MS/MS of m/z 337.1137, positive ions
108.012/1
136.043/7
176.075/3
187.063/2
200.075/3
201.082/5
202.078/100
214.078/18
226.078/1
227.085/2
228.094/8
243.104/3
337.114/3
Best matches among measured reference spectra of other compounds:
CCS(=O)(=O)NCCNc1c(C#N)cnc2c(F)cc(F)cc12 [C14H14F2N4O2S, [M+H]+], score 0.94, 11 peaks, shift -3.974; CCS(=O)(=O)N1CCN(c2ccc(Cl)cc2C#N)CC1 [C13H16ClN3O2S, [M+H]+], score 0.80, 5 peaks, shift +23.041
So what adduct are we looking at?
[M+H]+
Which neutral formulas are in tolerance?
C15H17FN4O2S (+2.4 ppm), C12H16ClF3N6 (-3.8 ppm), C14H19ClF6 (-4.5 ppm), C17H15F3N2O2 (-6.4 ppm), C12H21N2O7P (-6.6 ppm); 85 CHNOPSFCl formulas within 10 ppm
Molecular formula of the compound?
C15H17FN4O2S
Unsaturation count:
9
Notes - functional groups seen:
nitrile, sulfonamide, benzene ring, pyridine, aryl fluoride
Structure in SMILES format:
CCS(=O)(=O)NCCNc1c(C#N)cnc2c(C)cc(F)cc12
Which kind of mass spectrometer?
Bruker timsTOF Pro 2
Collision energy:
40 eV
CCS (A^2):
175.9
